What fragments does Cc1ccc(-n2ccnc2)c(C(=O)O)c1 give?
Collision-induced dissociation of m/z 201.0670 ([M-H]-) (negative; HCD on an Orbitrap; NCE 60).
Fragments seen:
above 30% of base peak | 106.066, 50.003 [C3N-]
5-30% | 122.061, 67.030 [C3H3N2-]
below 5% | 65.014 [C3HN2-]
